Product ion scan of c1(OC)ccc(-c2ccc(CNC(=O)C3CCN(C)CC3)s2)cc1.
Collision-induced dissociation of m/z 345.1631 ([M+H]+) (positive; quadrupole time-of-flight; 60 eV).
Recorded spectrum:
160.035 100 C10H8S+
188.029 68 C11H8OS+
203.053 65 C12H11OS+
115.055 4
126.092 4 C7H12NO+
159.027 3 C10H7S+
98.097 2 C6H12N+
CCS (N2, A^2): 191.3
